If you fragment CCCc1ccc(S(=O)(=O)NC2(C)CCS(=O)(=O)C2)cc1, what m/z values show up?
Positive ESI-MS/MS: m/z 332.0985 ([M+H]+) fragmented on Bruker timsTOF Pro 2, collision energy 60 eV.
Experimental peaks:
77.0396:15[C6H5+] 77.0434:2[C3H9S+] 91.0548:100[C7H7+] 103.0537:8[C8H7+] 104.0643:8 115.0554:4 117.0689:8[C9H9+] 117.0719:3 119.0826:3 133.0339:4
CCS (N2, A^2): 173.7
